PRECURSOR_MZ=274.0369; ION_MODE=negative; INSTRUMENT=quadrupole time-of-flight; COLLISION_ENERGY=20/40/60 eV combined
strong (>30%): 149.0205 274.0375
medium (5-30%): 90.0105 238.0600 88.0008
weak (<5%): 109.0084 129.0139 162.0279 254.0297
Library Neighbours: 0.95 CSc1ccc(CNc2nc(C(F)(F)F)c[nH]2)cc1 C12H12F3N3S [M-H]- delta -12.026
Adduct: [M-H]-
Neutral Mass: 275.0437
Candidate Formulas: C11H9ClF3N3 (+1.7 ppm), C9H8F3N5S (-3.9 ppm), C6H12ClF2N5OS (+8.2 ppm); 37 CHNOPSFCl formulas within 10 ppm
Formula: C11H9ClF3N3
Fragments: 238.0600 C11H7F3N3-
Neutral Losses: ClH (hydrogen chloride) to 238.0600
Smiles: FC(F)(F)c1c[nH]c(NCc2ccccc2Cl)n1
Name: N-[(2-chlorophenyl)methyl]-4-(trifluoromethyl)-1H-imidazol-2-amine
